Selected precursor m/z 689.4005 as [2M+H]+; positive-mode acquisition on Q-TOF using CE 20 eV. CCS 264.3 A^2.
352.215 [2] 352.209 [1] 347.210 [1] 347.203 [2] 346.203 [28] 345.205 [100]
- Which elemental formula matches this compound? C17H24N6O2
